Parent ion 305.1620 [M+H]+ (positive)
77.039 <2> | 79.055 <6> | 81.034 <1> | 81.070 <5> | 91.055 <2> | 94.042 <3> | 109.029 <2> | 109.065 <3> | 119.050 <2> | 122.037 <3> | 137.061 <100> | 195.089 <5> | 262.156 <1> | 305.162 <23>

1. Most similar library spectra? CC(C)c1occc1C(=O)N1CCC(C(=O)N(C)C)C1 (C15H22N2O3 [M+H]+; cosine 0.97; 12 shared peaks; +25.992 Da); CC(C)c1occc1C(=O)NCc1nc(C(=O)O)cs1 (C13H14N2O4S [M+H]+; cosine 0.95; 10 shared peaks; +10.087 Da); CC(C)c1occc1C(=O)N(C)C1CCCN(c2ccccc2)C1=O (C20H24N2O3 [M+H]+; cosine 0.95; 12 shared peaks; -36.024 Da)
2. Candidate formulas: C7H22ClFN8O2 (+2.9 ppm), C15H20N4O3 (+3.9 ppm), C13H17FN8 (-4.3 ppm), C10H21ClN8O (+6.7 ppm), C14H24O7 (+8.3 ppm); 22 CHNOPSFCl formulas within 10 ppm
3. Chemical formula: C15H20N4O3
4. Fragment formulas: 137.061 C8H9O2+, 81.070 C6H9+, 79.055 C6H7+
5. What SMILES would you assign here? CC(C)c1occc1C(=O)N1CCCC(c2nnc(N)o2)C1
6. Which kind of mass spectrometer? Bruker timsTOF Pro 2
7. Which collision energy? stepped 20/40/60 eV
8. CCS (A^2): 169.8
